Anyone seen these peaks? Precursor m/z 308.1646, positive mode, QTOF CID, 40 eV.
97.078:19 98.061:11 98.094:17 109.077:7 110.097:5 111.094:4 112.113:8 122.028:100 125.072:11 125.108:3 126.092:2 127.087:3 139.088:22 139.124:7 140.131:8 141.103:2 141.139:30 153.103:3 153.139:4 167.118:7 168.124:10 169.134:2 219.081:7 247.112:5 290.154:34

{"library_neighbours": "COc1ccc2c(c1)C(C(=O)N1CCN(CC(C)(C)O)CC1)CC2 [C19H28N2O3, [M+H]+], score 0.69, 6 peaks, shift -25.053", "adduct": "[M+H]+", "candidate_formulas": "C13H21N7S (-1.9 ppm), C12H25N3O4S (+2.4 ppm), C12H26ClN5S (-7.9 ppm), C13H26NO5P (+8.0 ppm), C18H20F3N (+8.3 ppm); 24 CHNOPSFCl formulas within 10 ppm", "formula": "C12H25N3O4S", "fragments": "290.154 C12H24N3O3S+; 141.139 C8H17N2+; 139.088 C7H11N2O+; 122.028 C3H8NO2S+; 97.078 C5H9N2+", "rdbe": "2", "groups": "amide; alcohol; tertiary amine; sulfonamide; piperazine", "smiles": "C1CN(CC(C)(C)O)CCN1C(=O)CN(C)S(C)(=O)=O", "name": "N-{2-[4-(2-hydroxy-2-methylpropyl)piperazin-1-yl]-2-oxoethyl}-N-methylmethanesulfonamide"}
